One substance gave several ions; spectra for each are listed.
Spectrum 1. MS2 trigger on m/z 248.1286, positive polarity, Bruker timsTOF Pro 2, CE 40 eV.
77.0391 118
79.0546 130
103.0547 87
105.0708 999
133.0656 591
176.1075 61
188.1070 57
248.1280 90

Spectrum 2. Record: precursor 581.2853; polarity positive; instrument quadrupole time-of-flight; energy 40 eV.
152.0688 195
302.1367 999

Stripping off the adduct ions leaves 279.1475 from 248.1286 as [M+H-CH3OH]+, 279.1480 from 581.2853 as [2M+Na]+.
- Which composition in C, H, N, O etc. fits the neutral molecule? C15H21NO4
- Annotate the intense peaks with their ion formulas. from the [M+H-CH3OH]+ precursor, 176.1075 C11H14NO+; 133.0656 C9H9O+; 105.0708 C8H9+; 103.0547 C8H7+; 77.0391 C6H5+
- Candidate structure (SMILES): COCCN(CCC(=O)O)C(=O)c1cc(C)cc(C)c1
